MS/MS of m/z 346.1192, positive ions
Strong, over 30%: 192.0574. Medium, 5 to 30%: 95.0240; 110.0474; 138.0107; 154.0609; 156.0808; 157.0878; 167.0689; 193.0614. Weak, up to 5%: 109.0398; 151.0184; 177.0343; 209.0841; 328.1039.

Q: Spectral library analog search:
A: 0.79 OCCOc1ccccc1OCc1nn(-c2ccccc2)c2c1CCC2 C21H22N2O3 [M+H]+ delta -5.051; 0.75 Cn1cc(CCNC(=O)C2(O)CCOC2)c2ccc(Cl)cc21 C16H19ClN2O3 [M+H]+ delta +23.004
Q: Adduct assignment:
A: [M]+
Q: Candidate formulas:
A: C17H19ClN4O2 (+0.3 ppm), C12H24F2N2O3S2 (+0.3 ppm), C17H18F4O3 (+1.6 ppm), C13H20FN4O4P (-2.5 ppm), C15H24ClN2O3P (-4.5 ppm); 44 CHNOPSFCl formulas within 5 ppm
Q: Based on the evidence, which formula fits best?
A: C17H19ClN4O2
Q: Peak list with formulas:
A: 192.0574 C11H11ClN+, 156.0808 C11H10N+, 154.0609 C6H8N3O2+, 138.0107 C7H5ClN+, 109.0398 C5H5N2O+, 95.0240 C4H3N2O+
Q: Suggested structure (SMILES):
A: COc1nccc(C(=O)NCC2CCN(c3ccc(Cl)cc3)C2)n1
Q: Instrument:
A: Orbitrap ID-X
Q: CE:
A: NCE 20/30/60 merged
